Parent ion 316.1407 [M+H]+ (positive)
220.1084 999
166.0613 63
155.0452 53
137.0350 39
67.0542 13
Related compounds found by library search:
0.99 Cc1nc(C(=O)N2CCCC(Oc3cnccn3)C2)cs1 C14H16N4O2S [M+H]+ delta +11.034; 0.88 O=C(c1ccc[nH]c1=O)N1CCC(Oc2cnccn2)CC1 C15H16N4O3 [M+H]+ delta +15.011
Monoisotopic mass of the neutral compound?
315.1331
Possible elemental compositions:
C14H25Cl2F2N (+0.7 ppm), C15H17N5O3 (+0.9 ppm), C9H23Cl2N7O (-2.2 ppm), C15H25NO2S2 (+2.4 ppm); 17 CHNOPSFCl formulas within 5 ppm
Formula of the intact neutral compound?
C15H17N5O3
Parent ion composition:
C15H18N5O3+
What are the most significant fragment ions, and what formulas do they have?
220.1084 C11H14N3O2+; 166.0613 C7H8N3O2+; 137.0350 C6H5N2O2+
Proposed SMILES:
Cn1nc(C(=O)N2CCCC(Oc3cccnn3)C2)ccc1=O
Instrument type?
Orbitrap ID-X
Energy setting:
NCE 15%
